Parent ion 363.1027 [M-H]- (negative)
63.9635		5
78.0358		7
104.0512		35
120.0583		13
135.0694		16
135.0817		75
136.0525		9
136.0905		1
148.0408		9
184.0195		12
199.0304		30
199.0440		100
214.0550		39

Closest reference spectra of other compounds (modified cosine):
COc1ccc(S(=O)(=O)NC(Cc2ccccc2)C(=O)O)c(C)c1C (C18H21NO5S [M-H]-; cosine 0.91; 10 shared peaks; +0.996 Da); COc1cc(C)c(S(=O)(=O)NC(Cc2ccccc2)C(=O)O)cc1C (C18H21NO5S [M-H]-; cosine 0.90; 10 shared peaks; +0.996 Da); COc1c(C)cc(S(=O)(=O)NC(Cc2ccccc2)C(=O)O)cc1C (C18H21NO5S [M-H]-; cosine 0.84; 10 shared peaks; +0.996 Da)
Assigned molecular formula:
C17H20N2O5S
Compound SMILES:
COc1cc(C)c(S(=O)(=O)NC(Cc2ccncc2)C(=O)O)cc1C
Compound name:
2-(4-methoxy-2,5-dimethylbenzenesulfonamido)-3-(pyridin-4-yl)propanoic acid
Instrument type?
Bruker timsTOF Pro 2
Which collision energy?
40 eV
Collision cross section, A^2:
185.9
